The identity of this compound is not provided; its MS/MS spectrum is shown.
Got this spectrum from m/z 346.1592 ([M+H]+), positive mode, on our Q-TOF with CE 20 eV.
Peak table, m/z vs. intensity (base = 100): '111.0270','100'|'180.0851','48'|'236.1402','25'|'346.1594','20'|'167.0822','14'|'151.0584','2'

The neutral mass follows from [M+H]+ as 346.1592 - 1.0073 = 345.1519 Da.
10 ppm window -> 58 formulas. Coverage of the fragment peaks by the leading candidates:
C11H23N9S2 +0.4 ppm, 100%
C18H23N3O2S +2.4 ppm, 100%
C10H19N9O5 +2.9 ppm, 100%
C13H24ClN7S +4.9 ppm, 100%
C15H21F2N3O4 +5.5 ppm, 100%
Equal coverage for C18H23N3O2S and C11H23N9S2 in the MS/MS; the formula we report is C18H23N3O2S (+2.4 ppm, RDBE 9).
Fragment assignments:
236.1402 C12H18N3O2+, loss of C6H6S
180.0851 C10H14NS+, loss of C8H10N2O2
167.0822 C8H11N2O2+, loss of C10H13NS
111.0270 C6H7S+, loss of C12H17N3O2
Conclusion: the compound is CC(=O)NCc1cc(OC2CCN(Cc3ccc(C)s3)C2)ccn1, formula C18H23N3O2S.
